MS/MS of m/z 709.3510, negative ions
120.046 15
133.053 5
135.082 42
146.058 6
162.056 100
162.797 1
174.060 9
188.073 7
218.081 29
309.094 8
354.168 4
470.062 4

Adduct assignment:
[2M-H]-
Determine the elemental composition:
C21H25NO4
Assign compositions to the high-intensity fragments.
354.168 C21H24NO4-, 218.081 C12H12NO3-, 188.073 C11H10NO2-, 162.056 C9H8NO2-, 135.082 C9H11O-, 133.053 C8H7NO-, 120.046 C7H6NO-
State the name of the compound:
7-[2-hydroxy-3-(2,3,6-trimethylphenoxy)propoxy]-1,2,3,4-tetrahydroquinolin-2-one
Write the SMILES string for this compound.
Cc1ccc(C)c(OCC(O)COc2ccc3c(c2)NC(=O)CC3)c1C
MS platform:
Bruker timsTOF Pro 2
Which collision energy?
60 eV
CCS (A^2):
263.8
